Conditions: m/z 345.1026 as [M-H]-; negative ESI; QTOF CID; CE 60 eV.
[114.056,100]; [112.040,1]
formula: C16H18N4O3S
precursor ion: C16H17N4O3S-
fragments: 114.056 C5H8NO2-
smiles: C1(C(=O)O)CCN(C(=O)Nc2nnc(-c3cc(C)cc(C)c3)s2)C1
